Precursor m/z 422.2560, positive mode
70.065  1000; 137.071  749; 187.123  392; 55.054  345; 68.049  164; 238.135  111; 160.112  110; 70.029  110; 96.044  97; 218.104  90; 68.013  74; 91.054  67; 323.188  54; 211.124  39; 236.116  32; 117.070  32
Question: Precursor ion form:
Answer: [M+H]+
Question: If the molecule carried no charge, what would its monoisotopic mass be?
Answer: 421.2478
Question: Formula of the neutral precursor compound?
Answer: C24H31N5O2
Question: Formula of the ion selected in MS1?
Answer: C24H32N5O2+
Question: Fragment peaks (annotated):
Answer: 238.135 C15H16N3+, 218.104 C10H12N5O+, 160.112 C11H14N+, 96.044 C5H6NO+, 70.065 C4H8N+, 70.029 C3H4NO+, 68.049 C4H6N+, 55.054 C4H7+
Question: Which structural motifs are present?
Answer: amide; alcohol; benzene ring; piperidine; pyrrolidine; pyrimidine
Question: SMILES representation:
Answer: O=C(NCC1CC1)c1cc(N2CCC(O)C2)nc(N2CCCC(c3ccccc3)C2)n1
Question: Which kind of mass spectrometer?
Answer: Orbitrap ID-X
Question: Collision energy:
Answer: NCE 60
